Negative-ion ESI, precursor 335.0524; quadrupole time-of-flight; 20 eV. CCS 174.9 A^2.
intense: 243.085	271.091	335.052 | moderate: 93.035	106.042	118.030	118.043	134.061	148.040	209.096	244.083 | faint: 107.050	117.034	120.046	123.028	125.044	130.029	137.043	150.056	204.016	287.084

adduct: [M-H]-
neutral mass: 336.0602
candidate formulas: C11H20F3O2PS2 (+0.7 ppm), C15H16N2O3S2 (-1.7 ppm), C13H7F3N6O2 (+4.2 ppm); 114 CHNOPSFCl formulas within 10 ppm
formula: C15H16N2O3S2
precursor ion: C15H15N2O3S2-
smiles: CCc1ccsc1CNS(=O)(=O)Cc1noc2ccccc12
name: 1-(1,2-benzoxazol-3-yl)-N-[(3-ethylthiophen-2-yl)methyl]methanesulfonamide
